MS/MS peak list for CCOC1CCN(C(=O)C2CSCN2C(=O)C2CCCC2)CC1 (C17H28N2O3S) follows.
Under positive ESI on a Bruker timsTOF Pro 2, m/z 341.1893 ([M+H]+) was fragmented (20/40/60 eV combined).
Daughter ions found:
pico 212.074 intens. 1000
pico 184.080 intens. 625
pico 88.022 intens. 356
pico 97.065 intens. 324
pico 130.123 intens. 158
pico 245.132 intens. 109
pico 69.071 intens. 84
pico 84.081 intens. 56
